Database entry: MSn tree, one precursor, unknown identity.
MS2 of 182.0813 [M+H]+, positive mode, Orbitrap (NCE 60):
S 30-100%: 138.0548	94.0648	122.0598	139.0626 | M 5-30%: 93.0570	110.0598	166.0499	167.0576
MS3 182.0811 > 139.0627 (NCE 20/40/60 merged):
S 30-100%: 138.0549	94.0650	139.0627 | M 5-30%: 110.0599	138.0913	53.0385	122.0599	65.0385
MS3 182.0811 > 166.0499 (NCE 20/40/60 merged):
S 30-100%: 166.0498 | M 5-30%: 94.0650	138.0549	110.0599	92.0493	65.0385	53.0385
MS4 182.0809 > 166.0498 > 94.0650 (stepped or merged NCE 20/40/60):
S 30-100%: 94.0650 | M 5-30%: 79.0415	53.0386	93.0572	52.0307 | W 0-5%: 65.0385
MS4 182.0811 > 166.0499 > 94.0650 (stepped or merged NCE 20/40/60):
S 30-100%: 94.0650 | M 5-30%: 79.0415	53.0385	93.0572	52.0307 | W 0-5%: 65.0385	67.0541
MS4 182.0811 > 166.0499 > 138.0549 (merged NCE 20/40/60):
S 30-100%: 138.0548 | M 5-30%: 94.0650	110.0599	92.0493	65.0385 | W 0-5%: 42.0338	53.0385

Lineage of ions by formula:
C9H12NO3+ -(C2H3O)-> C7H9NO2+
C9H12NO3+ -(CH4)-> C8H8NO3+ -(C2O3)-> C6H8N+
C9H12NO3+ -(CH4)-> C8H8NO3+ -(C2O3)-> C6H8N+
C9H12NO3+ -(CH4)-> C8H8NO3+ -(CO)-> C7H8NO2+
Question: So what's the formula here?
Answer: C9H11NO3
Question: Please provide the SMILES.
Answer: CCc1cc(C(=O)O)cn(C)c1=O
